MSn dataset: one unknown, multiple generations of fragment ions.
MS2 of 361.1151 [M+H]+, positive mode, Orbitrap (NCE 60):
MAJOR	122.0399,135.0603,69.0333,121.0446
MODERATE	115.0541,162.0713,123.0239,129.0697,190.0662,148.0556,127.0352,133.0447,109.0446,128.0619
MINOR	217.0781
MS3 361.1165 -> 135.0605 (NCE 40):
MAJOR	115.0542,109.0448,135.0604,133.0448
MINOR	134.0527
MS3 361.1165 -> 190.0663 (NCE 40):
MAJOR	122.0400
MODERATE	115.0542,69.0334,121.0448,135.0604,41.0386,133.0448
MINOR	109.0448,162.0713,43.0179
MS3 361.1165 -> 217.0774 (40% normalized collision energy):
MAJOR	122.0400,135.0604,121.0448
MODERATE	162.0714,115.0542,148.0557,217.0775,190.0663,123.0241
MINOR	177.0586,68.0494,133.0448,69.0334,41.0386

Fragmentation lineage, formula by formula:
C19H16F3N2O2+ -(C8H7F2NO)-> C11H9FNO+
C19H16F3N2O2+ -(C7H6F2O)-> C12H10FN2O+
Formula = C19H15F3N2O2
Smiles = FC(F)(C(=O)NCCc1coc(-c2ccc(F)cc2)n1)c1ccccc1
